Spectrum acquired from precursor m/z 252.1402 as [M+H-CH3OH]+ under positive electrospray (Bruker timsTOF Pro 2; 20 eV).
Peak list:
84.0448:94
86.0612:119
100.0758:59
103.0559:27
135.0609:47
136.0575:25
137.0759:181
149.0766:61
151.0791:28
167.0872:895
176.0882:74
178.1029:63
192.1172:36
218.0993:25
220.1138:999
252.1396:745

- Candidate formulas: C15H22FNO3 (+2.7 ppm), C15H25NO2S (-5.2 ppm), C18H21NO2 (+6.7 ppm), C13H22ClN5 (+9.8 ppm); 17 CHNOPSFCl formulas within 10 ppm
- Based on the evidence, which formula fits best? C15H22FNO3
- Annotate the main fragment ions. 220.1138 C13H15FNO+; 178.1029 C11H13FN+; 176.0882 C11H11FN+; 167.0872 C10H12FO+; 149.0766 C10H10F+; 137.0759 C9H10F+; 86.0612 C4H8NO+; 84.0448 C4H6NO+
- Which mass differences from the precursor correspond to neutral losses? CH4O (methanol) to 220.1138
- Diagnostic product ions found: 100.0758 = methylene-morpholinium
- functional_groups: methoxy; tertiary amine; benzene ring; morpholine; aryl fluoride
- Canonical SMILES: COC(CN1CCOC(c2ccc(F)c(C)c2)C1)OC
- Which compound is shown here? 4-(2,2-dimethoxyethyl)-2-(4-fluoro-3-methylphenyl)morpholine
